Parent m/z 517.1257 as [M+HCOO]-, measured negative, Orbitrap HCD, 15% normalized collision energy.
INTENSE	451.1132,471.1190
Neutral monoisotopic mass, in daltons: 472.1271. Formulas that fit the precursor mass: C22H16F4N6O2 (+0.9 ppm), C24H22F2N2O4S (+1.4 ppm), C18H30ClO10P (+2.1 ppm), C19H17FN8O6 (+4.2 ppm), C25H29O3PS2 (-4.4 ppm); 203 CHNOPSFCl formulas within 5 ppm. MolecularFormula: C22H16F4N6O2. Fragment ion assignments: 471.1190 C22H15F4N6O2-; 451.1132 C22H14F3N6O2-. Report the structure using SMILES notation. O=C(c1cc(Cc2n[nH]c(=O)c3ccccc23)ccc1F)N1CCn2nc(C(F)(F)F)nc2C1. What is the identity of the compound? Fluzoparib.
